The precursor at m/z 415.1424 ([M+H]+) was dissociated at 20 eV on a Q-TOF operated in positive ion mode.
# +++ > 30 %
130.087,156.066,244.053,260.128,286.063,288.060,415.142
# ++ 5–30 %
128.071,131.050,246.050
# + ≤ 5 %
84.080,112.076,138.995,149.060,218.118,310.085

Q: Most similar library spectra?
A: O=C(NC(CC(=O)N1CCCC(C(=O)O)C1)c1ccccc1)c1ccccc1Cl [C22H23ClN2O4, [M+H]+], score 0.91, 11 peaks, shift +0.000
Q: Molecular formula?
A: C22H23ClN2O4
Q: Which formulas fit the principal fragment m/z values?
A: 286.063 C16H13ClNO2+, 156.066 C7H10NO3+, 130.087 C6H12NO2+
Q: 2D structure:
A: CC1(C(=O)O)CCN(C(=O)CC(NC(=O)c2ccccc2Cl)c2ccccc2)C1
Q: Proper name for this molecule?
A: 1-{3-[(2-chlorophenyl)formamido]-3-phenylpropanoyl}-3-methylpyrrolidine-3-carboxylic acid
